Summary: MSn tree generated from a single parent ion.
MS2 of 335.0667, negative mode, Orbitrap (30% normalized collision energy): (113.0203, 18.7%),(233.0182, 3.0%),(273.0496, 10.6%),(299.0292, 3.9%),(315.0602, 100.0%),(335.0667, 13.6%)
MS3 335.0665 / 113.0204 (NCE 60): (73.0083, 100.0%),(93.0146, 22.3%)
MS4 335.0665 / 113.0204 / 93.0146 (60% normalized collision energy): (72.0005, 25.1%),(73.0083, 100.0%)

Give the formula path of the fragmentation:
C16H13F2N2O2S-, minus C10H10N2O2S gives C6H3F2-, minus FH gives C6H2F-
Which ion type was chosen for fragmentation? [M-H]-
Formula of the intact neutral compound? C16H14F2N2O2S
Deduced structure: CC1(C)CC(=O)c2sc(NC(=O)c3c(F)cccc3F)nc2C1
